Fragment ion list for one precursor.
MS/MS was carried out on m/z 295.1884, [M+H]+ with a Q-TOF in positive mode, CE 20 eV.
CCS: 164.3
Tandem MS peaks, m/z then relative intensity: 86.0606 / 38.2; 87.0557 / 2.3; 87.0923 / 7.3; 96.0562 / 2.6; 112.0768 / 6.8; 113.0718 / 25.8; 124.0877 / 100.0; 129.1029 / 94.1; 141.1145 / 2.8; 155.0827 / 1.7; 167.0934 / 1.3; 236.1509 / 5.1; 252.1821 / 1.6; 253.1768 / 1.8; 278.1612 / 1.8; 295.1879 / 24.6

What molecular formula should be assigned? C13H22N6O2
Inferred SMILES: CCn1nc(C)c(CNC(=O)N2CCNC(=O)CC2C)n1
